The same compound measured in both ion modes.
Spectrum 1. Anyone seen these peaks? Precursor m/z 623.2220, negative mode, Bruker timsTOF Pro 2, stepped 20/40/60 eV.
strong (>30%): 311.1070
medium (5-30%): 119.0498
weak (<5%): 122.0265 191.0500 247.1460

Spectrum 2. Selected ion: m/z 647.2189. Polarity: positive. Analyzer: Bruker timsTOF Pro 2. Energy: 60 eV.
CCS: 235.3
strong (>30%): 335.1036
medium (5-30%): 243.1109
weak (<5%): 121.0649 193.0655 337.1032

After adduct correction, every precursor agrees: 312.1146 from 623.2220 as [2M-H]-, 312.1148 from 647.2189 as [2M+Na]+.
Question: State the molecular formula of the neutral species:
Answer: C14H20N2O4S
Question: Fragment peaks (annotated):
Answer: from the [2M-H]- precursor, 311.1070 C14H19N2O4S-; 119.0498 C8H7O-
Question: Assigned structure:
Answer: CC(c1cccc(O)c1)N(C)C(=O)CN1CCCS1(=O)=O
Question: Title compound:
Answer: 2-(1,1-dioxo-1lambda6,2-thiazolidin-2-yl)-N-[1-(3-hydroxyphenyl)ethyl]-N-methylacetamide
